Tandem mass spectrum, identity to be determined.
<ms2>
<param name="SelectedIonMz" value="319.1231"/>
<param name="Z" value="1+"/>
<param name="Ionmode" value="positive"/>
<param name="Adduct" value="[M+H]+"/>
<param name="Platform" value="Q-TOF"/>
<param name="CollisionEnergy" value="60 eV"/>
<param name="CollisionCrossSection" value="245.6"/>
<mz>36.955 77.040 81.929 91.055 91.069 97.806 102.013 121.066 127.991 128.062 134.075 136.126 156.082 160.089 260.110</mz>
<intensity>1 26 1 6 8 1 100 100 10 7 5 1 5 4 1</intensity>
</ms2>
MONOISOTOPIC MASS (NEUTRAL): 318.1150
Annotated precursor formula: C15H19N4O2S+
Annotate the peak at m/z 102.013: C2H4N3S+
Which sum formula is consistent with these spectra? C15H18N4O2S
Write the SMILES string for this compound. COc1ccc(C2(NC(=O)Nc3nncs3)CCCC2)cc1
What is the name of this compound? 3-[1-(4-methoxyphenyl)cyclopentyl]-1-(1,3,4-thiadiazol-2-yl)urea
